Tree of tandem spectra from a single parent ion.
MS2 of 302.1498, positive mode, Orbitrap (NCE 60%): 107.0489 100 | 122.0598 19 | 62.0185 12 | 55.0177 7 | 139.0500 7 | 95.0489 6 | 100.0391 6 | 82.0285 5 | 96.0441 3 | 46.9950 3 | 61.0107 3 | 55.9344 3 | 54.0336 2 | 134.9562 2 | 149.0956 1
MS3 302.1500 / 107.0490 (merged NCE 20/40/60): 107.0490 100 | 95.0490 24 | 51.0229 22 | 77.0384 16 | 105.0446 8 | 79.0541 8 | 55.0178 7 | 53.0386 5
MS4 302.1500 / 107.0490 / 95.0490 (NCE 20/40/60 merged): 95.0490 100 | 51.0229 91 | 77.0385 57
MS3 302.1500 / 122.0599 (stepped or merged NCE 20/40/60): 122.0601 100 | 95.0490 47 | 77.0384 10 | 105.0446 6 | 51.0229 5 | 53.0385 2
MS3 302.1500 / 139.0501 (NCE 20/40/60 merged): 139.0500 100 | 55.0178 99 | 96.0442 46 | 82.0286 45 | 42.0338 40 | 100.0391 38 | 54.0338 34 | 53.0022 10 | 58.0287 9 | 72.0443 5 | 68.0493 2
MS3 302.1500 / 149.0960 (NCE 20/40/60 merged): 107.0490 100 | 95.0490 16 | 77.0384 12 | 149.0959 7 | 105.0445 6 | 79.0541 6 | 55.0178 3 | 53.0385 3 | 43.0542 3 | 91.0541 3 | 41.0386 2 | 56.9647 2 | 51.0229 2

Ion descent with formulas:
C16H20N3O3+, minus C9H13N3O2 gives C7H7O+, minus C gives C6H7O+
C16H20N3O3+, minus C9H12N2O2 gives C7H8NO+
C16H20N3O3+, minus C10H13NO gives C6H7N2O2+
C16H20N3O3+, minus C6H7N3O2 gives C10H13O+
- How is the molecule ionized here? [M+H]+
- Which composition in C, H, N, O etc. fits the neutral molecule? C16H19N3O3
- Proposed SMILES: n1cc(C(=O)NCc2ccc(OCCC)cc2)cnc1OC
- Compound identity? 2-METHOXY-N-[(4-PROPOXYPHENYL)METHYL]PYRIMIDINE-5-CARBOXAMIDE
